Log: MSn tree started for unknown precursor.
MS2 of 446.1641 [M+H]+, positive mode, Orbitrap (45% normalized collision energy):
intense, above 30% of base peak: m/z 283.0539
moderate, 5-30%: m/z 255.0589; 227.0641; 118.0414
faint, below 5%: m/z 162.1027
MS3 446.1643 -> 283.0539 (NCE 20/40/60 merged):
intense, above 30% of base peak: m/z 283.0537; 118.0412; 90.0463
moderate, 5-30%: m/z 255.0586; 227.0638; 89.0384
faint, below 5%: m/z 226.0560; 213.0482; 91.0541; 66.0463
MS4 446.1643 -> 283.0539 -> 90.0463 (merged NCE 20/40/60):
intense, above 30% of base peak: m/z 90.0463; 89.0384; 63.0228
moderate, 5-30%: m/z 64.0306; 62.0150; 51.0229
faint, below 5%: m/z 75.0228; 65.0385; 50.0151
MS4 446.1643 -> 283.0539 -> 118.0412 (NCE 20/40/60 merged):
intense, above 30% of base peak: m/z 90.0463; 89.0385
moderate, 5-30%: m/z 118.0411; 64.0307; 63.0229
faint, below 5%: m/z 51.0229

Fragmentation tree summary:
C24H24N5O2S+ -(C9H13N3)-> C15H11N2O2S+ -(C8H5N2O2S)-> C7H6+
C24H24N5O2S+ -(C9H13N3)-> C15H11N2O2S+ -(C7H5N2OS)-> C8H6O+
{"formula": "C24H23N5O2S", "smiles": "O=C(c1ccc(CN2C(=O)CSc3ncccc32)cc1)N1CCN(c2ccccn2)CC1", "name": "1-({4-[4-(PYRIDIN-2-YL)PIPERAZINE-1-CARBONYL]PHENYL}METHYL)-1H,2H,3H-PYRIDO[2,3-B][1,4]THIAZIN-2-ONE"}
